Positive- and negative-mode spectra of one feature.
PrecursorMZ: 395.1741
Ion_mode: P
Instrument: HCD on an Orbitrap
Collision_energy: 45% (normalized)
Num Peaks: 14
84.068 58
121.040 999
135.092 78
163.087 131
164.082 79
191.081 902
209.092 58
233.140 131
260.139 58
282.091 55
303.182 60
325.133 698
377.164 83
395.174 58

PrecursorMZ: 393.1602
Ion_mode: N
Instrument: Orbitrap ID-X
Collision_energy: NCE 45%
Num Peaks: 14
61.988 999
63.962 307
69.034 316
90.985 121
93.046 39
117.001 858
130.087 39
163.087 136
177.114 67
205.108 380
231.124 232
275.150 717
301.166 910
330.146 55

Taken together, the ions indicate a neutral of 394.1668 from 395.1741 as [M+H]+; 394.1675 from 393.1602 as [M-H]-.
Q: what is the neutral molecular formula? C18H26N4O4S
Fragment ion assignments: from the [M+H]+ precursor, 325.133 C14H21N4O3S+; 233.140 C12H17N4O+; 191.081 C10H11N2O2+; 163.087 C9H11N2O+; 121.040 C6H5N2O+
Connectivity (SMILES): CC(C)C(=O)Nc1cc(C(=O)N2CCN(C3CCS(=O)(=O)C3)CC2)ccn1
